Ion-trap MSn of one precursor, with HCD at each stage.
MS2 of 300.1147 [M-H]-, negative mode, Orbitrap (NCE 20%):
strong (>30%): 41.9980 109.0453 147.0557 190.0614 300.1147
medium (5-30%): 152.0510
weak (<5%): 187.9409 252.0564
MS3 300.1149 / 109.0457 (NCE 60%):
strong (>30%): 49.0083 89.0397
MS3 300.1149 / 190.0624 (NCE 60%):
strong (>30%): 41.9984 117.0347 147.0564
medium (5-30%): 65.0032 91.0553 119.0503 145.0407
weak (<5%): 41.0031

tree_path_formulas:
C16H15FN3O2-, minus C9H9N3O2 gives C7H6F-
C16H15FN3O2-, minus C7H7F gives C9H8N3O2-
Q: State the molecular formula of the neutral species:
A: C16H16FN3O2
Q: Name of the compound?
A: 2-(3-fluorophenyl)-N-(3-oxo-2,3,5,6,7,8-hexahydrocinnolin-6-yl)acetamide
Q: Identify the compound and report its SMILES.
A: O=C(Cc1cccc(F)c1)NC1CCc2n[nH]c(=O)cc2C1
